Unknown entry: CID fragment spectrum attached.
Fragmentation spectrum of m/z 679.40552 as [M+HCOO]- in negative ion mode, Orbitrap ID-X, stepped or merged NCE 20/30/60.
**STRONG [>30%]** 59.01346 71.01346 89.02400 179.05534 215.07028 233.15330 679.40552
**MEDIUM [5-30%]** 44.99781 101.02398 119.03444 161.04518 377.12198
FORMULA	C36H58O9
CLASS	Cucurbitacins
SMILES	C(C)(C)(O)C=CCC(C)C1CCC2(C)C3C(OC4OC(CO)C(O)C(O)C4O)C=C4C(CCC(O)C4(C)C)C3(C=O)CCC12C
NAME	Momordicoside L
MAIN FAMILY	Cucurbitaceae
